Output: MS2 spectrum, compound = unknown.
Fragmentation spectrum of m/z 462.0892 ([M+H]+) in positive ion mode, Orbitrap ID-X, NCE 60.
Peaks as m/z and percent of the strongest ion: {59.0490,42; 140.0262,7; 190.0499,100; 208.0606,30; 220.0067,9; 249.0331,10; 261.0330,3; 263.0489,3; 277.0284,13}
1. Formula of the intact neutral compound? C21H20ClN3O5S
2. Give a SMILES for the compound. COCCn1c(SCC(=O)Nc2ccccc2Cl)nc2cc(C(=O)OC)ccc2c1=O
